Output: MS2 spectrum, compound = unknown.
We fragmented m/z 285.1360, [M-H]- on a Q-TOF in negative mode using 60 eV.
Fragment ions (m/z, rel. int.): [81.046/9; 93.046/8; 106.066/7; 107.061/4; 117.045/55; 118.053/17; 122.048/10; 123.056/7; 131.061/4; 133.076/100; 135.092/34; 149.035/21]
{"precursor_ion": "C15H17N4O2-", "fragments": "135.092 C8H11N2-; 133.076 C8H9N2-; 117.045 C7H5N2-", "formula": "C15H18N4O2", "rdbe": "9", "smiles": "c1c(NC(=O)c2cnn3c2CC(C)CC3)c[nH]c(=O)c1C", "name": "5-methyl-N-(5-methyl-6-oxo-1,6-dihydropyridin-3-yl)-4H,5H,6H,7H-pyrazolo[1,5-a]pyridine-3-carboxamide"}
